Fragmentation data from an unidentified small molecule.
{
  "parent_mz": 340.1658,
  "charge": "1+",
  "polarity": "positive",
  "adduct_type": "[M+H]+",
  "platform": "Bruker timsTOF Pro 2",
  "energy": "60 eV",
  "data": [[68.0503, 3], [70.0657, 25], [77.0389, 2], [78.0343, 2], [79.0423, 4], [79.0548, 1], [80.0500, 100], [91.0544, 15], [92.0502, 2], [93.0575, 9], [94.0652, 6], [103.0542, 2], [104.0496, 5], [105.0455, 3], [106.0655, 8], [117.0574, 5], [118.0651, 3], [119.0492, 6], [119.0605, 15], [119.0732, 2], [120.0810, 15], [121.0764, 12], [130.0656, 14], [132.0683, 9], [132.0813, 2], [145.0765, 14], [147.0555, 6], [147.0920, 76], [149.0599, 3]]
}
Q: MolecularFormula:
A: C19H21N3O3
Q: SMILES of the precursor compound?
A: O=C(NCCc1ccc2c(c1)OCO2)N1CCCC1c1ccncc1
Q: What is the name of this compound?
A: N-[2-(1,3-dioxaindan-5-yl)ethyl]-2-(pyridin-4-yl)pyrrolidine-1-carboxamide
